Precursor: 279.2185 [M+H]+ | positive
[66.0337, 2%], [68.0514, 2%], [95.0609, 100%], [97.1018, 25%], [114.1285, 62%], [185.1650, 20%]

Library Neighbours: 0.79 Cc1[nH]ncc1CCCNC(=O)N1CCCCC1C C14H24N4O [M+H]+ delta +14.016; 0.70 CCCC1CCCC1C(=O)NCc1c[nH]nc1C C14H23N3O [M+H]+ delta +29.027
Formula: C15H26N4O
Smiles: C1CCC(CNC(=O)CN(C)Cc2c[nH]nc2C)CC1
Name: N-(cyclohexylmethyl)-2-{methyl[(3-methyl-1H-pyrazol-4-yl)methyl]amino}acetamide
Instrument: Bruker timsTOF Pro 2
Collision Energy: 40 eV
Ccs: 174.2
